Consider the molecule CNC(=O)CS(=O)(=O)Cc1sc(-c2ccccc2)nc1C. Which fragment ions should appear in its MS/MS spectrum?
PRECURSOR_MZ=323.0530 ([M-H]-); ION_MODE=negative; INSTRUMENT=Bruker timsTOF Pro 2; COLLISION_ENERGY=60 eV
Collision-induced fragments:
Dominant (> 30 %) | 63.963
Intermediate (5–30 %) | 70.995 / 72.045 / 78.985
Minor (≤ 5 %) | 77.981 / 84.046 / 93.995 / 134.996 / 135.003 / 173.030
Collision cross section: 175.1
